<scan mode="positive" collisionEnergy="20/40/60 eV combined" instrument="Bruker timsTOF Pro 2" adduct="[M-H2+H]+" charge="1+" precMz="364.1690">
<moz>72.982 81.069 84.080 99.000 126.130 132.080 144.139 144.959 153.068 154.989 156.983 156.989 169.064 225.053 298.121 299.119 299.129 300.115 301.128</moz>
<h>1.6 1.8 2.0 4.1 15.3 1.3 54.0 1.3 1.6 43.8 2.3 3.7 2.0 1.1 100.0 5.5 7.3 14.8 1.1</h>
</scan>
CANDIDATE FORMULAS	C12H28N7O2PS (+3.0 ppm), C15H25F2N3O5 (+3.1 ppm), C20H28ClNO3 (+4.4 ppm), C11H24FN9O2S (+4.4 ppm), C19H25F2N3S (+10.0 ppm); 53 CHNOPSFCl formulas within 10 ppm
FORMULA	C20H28ClNO3
FRAGMENTS	298.121 C15H21ClNO3+; 154.989 C7H4ClO2+; 144.139 C8H18NO+; 126.130 C8H16N+; 99.000 C5H4Cl+
GROUPS	amide, alcohol, benzene ring, pyrrolidine, aryl chloride
SMILES	CCCC1(CO)CCN(C(=O)c2cc(Cl)ccc2OC2CCCC2)C1
NAME	{1-[5-chloro-2-(cyclopentyloxy)benzoyl]-3-propylpyrrolidin-3-yl}methanol
